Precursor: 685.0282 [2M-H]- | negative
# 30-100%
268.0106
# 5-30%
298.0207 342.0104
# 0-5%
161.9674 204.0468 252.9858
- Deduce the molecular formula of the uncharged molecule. C13H13NO6S2
- Major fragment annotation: 268.0106 C11H10NO3S2-
- Functional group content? carboxylic acid; methoxy; sulfonamide; benzene ring; thiophene
- Putative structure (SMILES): COc1cc(S(=O)(=O)Nc2ccsc2)cc(C(=O)O)c1OC
- Instrument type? Bruker timsTOF Pro 2
- CE: 40 eV
- CCS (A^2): 242.9
